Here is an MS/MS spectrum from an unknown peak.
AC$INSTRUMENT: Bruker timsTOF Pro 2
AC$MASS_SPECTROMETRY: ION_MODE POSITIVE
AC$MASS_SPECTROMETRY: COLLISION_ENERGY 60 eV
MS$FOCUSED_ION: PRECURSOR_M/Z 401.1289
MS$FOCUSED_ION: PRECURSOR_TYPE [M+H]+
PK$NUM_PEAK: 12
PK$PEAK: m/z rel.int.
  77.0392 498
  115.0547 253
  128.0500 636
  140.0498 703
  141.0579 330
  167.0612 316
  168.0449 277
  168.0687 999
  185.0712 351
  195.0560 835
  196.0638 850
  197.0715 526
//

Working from [M+H]+: M = 401.1289 - 1.0073 = 400.1216 Da.
Q: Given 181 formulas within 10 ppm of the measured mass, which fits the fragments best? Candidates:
C20H16N8S -0.6 ppm, 100%
C14H15F3N8O3 -0.7 ppm, 100%
C27H16N2O2 +1.1 ppm, 100%
C21H22Cl2N4 -1.3 ppm, 100%
C19H20N4O4S +2.7 ppm, 100%
The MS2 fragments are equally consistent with C19H20N4O4S and with C20H16N8S; C19H20N4O4S is the formula (+2.7 ppm, RDBE 12).
Product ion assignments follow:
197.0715 C12H9N2O+, loss of C7H12N2O3S
195.0560 C12H7N2O+, loss of C7H14N2O3S
167.0612 C11H7N2+, loss of C8H14N2O4S
77.0392 C6H5+, loss of C13H16N4O4S; phenyl
Spectrum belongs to 4-({3-phenyl-[1,2]oxazolo[5,4-b]pyridin-5-yl}sulfonyl)-3-(propan-2-yl)piperazin-2-one (C19H20N4O4S); structure given as CC(C)C1C(=O)NCCN1S(=O)(=O)c1cnc2onc(-c3ccccc3)c2c1.
